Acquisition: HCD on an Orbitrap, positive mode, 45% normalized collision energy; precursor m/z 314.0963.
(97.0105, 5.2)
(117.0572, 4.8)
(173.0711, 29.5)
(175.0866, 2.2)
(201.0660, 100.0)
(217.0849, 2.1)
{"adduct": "[M+H]+", "candidate_formulas": "C10H14F3N3O5 (+1.5 ppm), C16H15N3O2S (+1.7 ppm), C7H15F4N3O6 (-2.2 ppm), C13H19ClF3NS (+3.6 ppm), C8H19N5O4S2 (+3.8 ppm); 25 CHNOPSFCl formulas within 5 ppm", "formula": "C16H15N3O2S", "fragments": "201.0660 C11H9N2O2+, 173.0711 C10H9N2O+, 117.0572 C8H7N+, 97.0105 C5H5S+", "groups": "urea; pyridine; furan; thiophene", "smiles": "O=C(NCc1ccnc(-c2ccco2)c1)NCc1cccs1"}
